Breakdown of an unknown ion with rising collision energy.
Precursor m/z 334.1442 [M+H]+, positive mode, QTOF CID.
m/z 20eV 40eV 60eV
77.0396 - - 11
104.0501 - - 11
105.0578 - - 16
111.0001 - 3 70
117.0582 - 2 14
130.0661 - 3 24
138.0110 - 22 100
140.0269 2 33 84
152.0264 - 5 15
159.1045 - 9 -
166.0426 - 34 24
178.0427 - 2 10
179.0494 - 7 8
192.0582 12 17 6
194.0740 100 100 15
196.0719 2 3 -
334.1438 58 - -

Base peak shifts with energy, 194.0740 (C11H13ClN+) first, then 138.0110 (C7H5ClN+) at the top of the ramp.
{"fragments": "194.0740 C11H13ClN+; 192.0582 C11H11ClN+; 178.0427 C10H9ClN+; 166.0426 C9H9ClN+; 152.0264 C8H7ClN+; 140.0269 C7H7ClN+; 138.0110 C7H5ClN+; 130.0661 C9H8N+", "formula": "C16H20ClN5O", "smiles": "CCn1cc(C(=O)NC2CCN(c3ccc(Cl)cc3)CC2)nn1", "name": "N-[1-(4-chlorophenyl)piperidin-4-yl]-1-ethyl-1H-1,2,3-triazole-4-carboxamide"}
